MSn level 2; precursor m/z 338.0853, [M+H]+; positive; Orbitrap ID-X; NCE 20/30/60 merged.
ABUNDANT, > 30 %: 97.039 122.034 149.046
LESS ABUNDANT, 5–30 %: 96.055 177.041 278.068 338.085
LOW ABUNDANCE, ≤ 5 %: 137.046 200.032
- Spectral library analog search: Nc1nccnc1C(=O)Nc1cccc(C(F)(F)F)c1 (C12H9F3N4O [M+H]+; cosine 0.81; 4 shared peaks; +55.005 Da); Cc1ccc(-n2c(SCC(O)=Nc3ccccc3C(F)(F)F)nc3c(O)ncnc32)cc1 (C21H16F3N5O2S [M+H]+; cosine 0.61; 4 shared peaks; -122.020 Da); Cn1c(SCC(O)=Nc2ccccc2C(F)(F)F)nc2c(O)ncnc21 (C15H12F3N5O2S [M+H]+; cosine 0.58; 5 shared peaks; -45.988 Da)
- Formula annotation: C14H10F3N5O2
- Canonical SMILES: O=C(Cn1nc2ncccn2c1=O)Nc1ccccc1C(F)(F)F
